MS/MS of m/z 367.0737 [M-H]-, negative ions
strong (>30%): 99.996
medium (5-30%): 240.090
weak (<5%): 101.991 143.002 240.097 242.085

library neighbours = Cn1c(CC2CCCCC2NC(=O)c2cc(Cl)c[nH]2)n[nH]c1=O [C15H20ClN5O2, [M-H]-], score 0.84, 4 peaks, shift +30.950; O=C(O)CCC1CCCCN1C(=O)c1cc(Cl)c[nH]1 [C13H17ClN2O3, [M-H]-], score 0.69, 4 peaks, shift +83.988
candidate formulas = C16H18Cl2N4O2 (+0.8 ppm), C13H24Cl2F2O3S (+5.0 ppm), C10H21FO11S (+5.7 ppm), C20H12N6S (-9.3 ppm), C15H17N2O7P (+9.9 ppm); 157 CHNOPSFCl formulas within 10 ppm
formula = C16H18Cl2N4O2
smiles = c1c(Cl)c[nH]c1C(=O)NCCC1CCCN1C(=O)c1cc(Cl)c[nH]1
instrument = Bruker timsTOF Pro 2
collision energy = 60 eV
ccs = 181.9
